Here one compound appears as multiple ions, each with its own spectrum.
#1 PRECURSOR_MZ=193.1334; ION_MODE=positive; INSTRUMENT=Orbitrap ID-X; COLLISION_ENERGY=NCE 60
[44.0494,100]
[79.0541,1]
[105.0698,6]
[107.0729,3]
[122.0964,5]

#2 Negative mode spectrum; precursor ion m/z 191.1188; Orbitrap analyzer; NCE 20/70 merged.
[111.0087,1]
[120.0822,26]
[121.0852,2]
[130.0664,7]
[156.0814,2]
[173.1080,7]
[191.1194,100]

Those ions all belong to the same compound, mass 192.1261 from 193.1334 as [M+H]+, 192.1261 from 191.1188 as [M-H]-.
1. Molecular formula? C11H16N2O
2. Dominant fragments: from the [M-H]- precursor, 173.1080 C11H13N2-, 130.0664 C9H8N-, 120.0822 C8H10N-
3. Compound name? tocainide
4. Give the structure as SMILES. Cc1cccc(C)c1NC(=O)C(C)N
